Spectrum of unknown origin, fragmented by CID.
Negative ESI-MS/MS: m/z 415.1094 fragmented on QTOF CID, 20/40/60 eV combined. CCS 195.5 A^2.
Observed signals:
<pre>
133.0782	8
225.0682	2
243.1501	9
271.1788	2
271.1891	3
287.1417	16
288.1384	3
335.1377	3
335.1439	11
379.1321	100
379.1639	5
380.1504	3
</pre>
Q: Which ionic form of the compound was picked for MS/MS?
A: [M+Cl]-
Q: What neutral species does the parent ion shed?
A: ClH (hydrogen chloride) to 379.1321
Q: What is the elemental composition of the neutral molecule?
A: C18H24N2O5S
Q: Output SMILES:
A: Cc1ccc(NC(=O)C2CCCC(C(=O)O)C2)cc1N1CCCS1(=O)=O
